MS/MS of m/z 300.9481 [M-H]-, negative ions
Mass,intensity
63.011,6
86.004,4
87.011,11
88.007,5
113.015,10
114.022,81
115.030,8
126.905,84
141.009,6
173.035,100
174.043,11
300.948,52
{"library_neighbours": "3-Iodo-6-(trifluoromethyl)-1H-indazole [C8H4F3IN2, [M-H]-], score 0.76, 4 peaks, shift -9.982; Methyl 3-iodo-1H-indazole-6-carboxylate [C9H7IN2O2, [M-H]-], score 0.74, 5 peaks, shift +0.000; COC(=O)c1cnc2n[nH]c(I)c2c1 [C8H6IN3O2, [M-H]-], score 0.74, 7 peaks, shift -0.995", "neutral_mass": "301.9552", "formula": "C9H7IN2O2", "neutral_losses": "I (an iodine radical) to 174.043, HI (hydrogen iodide) to 173.035", "name": "methyl 3-iodo-1H-indazole-5-carboxylate", "smiles": "COC(=O)c1ccc2n[nH]c(I)c2c1", "instrument": "Orbitrap ID-X, MSn scans merged into one pseudo-MS2", "collision_energy": "stepped or merged NCE 20/40/45/60"}
